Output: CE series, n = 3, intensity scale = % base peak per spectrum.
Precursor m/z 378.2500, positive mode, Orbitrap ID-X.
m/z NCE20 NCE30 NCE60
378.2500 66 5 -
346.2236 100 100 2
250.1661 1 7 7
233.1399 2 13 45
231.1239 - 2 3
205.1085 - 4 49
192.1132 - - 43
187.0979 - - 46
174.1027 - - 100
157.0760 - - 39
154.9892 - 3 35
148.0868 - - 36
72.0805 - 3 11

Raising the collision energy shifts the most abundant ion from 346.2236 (C18H28N5O2+) to 174.1027 (C10H12N3+).
Precursor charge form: [M+H]+
Give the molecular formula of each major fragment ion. 346.2236 C18H28N5O2+, 233.1399 C12H17N4O+, 205.1085 C10H13N4O+, 192.1132 C10H14N3O+, 187.0979 C10H11N4+, 174.1027 C10H12N3+, 157.0760 C10H9N2+, 148.0868 C8H10N3+
Molecular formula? C19H31N5O3
Can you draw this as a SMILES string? CNC(=O)c1nc(C)c(C)c(N2CCC(NCC3(OC)CCOCC3)C2)n1
Record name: 4-[(3R)-3-{[(4-methoxyoxan-4-yl)methyl]amino}pyrrolidin-1-yl]-N,5,6-trimethylpyrimidine-2-carboxamide
